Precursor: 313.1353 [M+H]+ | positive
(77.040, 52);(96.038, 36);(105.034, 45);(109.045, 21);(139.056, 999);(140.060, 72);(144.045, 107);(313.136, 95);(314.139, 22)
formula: C18H17FN2O2
fragments: 139.056 C8H8FO+, 96.038 C6H5F+
smiles: COc1ccc(CN(C)C(=O)c2c[nH]c3ccccc23)cc1F
instrument: Bruker timsTOF Pro 2
collision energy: stepped 20/40/60 eV
ccs: 174.5
